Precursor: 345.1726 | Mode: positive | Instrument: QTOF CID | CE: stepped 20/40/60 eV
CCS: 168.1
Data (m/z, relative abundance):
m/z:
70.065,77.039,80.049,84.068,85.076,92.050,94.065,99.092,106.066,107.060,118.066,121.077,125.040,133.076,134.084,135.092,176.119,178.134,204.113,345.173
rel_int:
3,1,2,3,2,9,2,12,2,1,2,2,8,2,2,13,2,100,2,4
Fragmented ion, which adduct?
[M+H]+
Formula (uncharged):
C18H21FN4O2
SMILES:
C1CN(C(=O)NCc2ccc(O)c(F)c2)CCN1Cc1ccccn1
Exam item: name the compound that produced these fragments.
N-[(3-fluoro-4-hydroxyphenyl)methyl]-4-[(pyridin-2-yl)methyl]piperazine-1-carboxamide
